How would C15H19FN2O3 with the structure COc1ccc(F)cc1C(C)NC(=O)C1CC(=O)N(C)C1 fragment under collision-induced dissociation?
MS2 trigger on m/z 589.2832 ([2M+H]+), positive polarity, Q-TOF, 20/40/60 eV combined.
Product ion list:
dominant: 143.0823,153.0716,295.1455
minor: 103.0551
